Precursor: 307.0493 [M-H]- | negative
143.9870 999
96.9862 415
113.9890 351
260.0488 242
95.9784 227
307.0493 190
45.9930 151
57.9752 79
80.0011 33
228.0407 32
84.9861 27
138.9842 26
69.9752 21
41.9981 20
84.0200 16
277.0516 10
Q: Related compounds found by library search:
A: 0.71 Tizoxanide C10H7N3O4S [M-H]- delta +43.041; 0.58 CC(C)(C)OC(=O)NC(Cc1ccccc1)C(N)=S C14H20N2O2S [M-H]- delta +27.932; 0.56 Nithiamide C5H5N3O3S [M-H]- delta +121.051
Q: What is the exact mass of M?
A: 308.0579
Q: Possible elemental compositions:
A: C8H16F3N2O3PS (-1.8 ppm), C15H8F4N2O (-2.3 ppm), C8H14ClN6O3P (+4.0 ppm), C12H12N4O4S (-4.4 ppm); 37 CHNOPSFCl formulas within 5 ppm
Q: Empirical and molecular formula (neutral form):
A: C12H12N4O4S
Q: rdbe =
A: 9
Q: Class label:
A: Thiazoles
Q: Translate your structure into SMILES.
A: c1cc(OC)ccc1CNC(=O)Nc1ncc([N+](=O)[O-])s1
Q: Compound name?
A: AR-A014418
Q: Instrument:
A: Orbitrap ID-X
Q: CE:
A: merged NCE 20/30/60
